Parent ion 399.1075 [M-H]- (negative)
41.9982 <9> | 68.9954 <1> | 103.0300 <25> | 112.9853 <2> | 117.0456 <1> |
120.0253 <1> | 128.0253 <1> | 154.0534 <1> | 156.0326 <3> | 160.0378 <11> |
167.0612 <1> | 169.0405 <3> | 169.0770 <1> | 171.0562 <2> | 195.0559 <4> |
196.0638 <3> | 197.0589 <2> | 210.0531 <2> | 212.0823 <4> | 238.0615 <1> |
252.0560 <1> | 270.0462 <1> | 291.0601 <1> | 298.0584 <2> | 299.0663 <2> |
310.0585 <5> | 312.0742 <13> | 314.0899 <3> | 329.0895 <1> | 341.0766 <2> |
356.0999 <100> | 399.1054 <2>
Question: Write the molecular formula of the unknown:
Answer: C20H15F3N4O2
Question: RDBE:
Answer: 14
Question: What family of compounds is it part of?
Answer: Benzenoids > Benzene and substituted derivatives > Trifluoromethylbenzenes
Question: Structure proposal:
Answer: CC(=O)C1=C(C)N(c2cccc(C(F)(F)F)c2)C(=O)NC1c1ccc(C#N)nc1
Question: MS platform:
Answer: Orbitrap ID-X, MSn scans merged into one pseudo-MS2
Question: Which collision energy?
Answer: merged NCE 15/20/40/60
